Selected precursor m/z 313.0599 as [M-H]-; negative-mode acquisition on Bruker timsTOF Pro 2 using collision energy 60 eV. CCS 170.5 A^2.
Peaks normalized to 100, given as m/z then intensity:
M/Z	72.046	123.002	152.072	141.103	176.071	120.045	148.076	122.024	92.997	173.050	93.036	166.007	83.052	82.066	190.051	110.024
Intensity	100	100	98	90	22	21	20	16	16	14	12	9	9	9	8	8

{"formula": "C13H15ClN2O5", "smiles": "CNC(=O)C1CCC(C(=O)O)N(C(=O)c2ccc(Cl)o2)C1"}
